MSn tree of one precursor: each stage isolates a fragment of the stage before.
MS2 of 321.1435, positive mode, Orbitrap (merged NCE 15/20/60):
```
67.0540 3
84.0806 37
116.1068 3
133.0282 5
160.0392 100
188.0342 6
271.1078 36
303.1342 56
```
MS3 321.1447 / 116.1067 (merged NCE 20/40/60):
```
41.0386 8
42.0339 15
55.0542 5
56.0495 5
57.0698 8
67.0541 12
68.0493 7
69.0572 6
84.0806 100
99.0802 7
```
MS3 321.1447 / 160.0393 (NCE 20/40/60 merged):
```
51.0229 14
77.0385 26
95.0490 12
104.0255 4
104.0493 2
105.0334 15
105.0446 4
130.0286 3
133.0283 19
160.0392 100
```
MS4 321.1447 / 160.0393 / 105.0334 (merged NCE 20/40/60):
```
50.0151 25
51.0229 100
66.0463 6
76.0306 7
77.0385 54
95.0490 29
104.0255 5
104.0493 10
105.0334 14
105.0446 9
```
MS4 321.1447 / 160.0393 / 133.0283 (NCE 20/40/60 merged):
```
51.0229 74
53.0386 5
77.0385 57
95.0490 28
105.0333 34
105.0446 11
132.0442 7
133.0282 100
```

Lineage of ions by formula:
C16H21N2O5+, minus C10H7NO4 gives C6H14NO+
C16H21N2O5+, minus C7H15NO3 gives C9H6NO2+, minus C2HNO gives C7H5O+
C16H21N2O5+, minus C7H15NO3 gives C9H6NO2+, minus CHN gives C8H5O2+
Question: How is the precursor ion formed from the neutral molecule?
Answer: [M+H]+
Question: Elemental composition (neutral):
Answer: C16H20N2O5
Question: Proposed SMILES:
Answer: COCCC(C)(O)CNC(=O)CN1C(=O)c2ccccc2C1=O
